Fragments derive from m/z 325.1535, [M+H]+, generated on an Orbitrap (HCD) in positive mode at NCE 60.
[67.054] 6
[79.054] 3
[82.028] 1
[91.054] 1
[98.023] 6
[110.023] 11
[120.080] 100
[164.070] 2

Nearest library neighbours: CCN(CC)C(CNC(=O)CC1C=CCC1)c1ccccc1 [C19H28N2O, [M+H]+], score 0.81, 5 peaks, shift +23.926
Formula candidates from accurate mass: C16H24ClF3O (-1.7 ppm), C11H21F5N2O3 (-3.1 ppm), C19H20N2O3 (-3.6 ppm), C17H19F3N2O (+3.9 ppm), C10H22FN6O3P (-3.9 ppm); 22 CHNOPSFCl formulas within 5 ppm
What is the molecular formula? C19H20N2O3
functional_groups: amide; imide; benzene ring
Report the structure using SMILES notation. CC(=O)N(CN1C(=O)C2C3C=CC(C3)C2C1=O)c1ccc(C)cc1
